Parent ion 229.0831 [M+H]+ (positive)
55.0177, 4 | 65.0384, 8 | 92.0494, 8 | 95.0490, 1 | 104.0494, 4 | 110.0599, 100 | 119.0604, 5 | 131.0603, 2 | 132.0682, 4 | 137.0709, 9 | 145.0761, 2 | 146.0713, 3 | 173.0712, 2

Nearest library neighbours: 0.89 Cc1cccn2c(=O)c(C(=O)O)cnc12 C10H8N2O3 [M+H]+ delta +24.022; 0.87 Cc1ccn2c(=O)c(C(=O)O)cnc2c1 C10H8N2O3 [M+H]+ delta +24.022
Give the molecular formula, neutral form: C10H8N6O
Report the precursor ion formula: C10H9N6O+
For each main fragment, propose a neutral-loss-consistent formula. 132.0682 C8H8N2+, 119.0604 C7H7N2+
Compound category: Pyridopyrimidines
Can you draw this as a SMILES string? Cc1cccn2c(=O)c(-c3nn[nH]n3)cnc12
Q: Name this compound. Pemirolast
Instrument: Orbitrap ID-X
Energy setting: 60% (normalized)
